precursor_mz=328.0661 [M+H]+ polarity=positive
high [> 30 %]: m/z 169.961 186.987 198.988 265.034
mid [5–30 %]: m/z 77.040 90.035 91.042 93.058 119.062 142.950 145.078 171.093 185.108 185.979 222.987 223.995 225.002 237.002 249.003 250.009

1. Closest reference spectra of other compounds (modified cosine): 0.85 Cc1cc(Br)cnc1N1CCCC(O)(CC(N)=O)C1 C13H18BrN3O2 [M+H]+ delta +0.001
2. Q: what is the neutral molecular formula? C13H18BrN3O2
3. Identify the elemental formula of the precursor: C13H19BrN3O2+
4. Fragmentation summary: 265.034 C12H14BrN2+; 198.988 C7H8BrN2+; 169.961 C6H5BrN+
5. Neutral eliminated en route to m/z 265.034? CH5NO2
6. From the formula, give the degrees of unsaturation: 6
7. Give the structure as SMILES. Cc1ccnc(N2CCCC(O)(CC(N)=O)C2)c1Br
8. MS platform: Bruker timsTOF Pro 2
9. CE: 60 eV
10. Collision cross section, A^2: 160.4
